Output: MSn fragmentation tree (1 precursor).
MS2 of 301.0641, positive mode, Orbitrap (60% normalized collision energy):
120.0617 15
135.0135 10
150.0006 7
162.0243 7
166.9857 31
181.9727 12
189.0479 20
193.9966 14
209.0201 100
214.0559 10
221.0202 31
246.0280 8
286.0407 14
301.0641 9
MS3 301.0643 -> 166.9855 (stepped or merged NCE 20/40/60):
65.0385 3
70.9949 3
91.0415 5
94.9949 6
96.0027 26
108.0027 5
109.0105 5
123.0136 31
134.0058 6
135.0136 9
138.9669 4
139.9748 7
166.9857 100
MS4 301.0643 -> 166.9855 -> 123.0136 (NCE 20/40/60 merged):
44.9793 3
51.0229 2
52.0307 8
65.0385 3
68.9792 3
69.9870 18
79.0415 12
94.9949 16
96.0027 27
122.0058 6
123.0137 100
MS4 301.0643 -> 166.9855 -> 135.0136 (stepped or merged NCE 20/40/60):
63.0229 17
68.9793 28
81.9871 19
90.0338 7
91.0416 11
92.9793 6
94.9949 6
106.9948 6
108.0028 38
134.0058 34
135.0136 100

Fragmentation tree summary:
C13H15F2N2S2+ -(C6H10F2N)-> C7H5NS2+ -(CS)-> C6H5NS+
C13H15F2N2S2+ -(C6H10F2N)-> C7H5NS2+ -(S)-> C7H5NS+
Adduct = [M+H]+
Formula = C13H14F2N2S2
Smiles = CSc1cccc2sc(N3CCC(F)(F)CC3)nc12
